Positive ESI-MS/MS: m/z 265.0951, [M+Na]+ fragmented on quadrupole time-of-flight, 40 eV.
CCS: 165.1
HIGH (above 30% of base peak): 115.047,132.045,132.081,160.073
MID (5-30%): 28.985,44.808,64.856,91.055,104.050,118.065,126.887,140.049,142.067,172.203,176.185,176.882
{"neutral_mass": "242.1055", "precursor_ion": "C14H14N2NaO2+", "fragments": "132.081 C9H10N+, 132.045 C8H6NO+, 91.055 C7H7+", "diagnostic_ions": "91.055 = benzyl/tropylium", "formula": "C14H14N2O2", "rdbe": "9", "groups": "amide, benzene ring", "smiles": "Cc1cc(C(=O)N2CCCc3ccccc32)no1"}
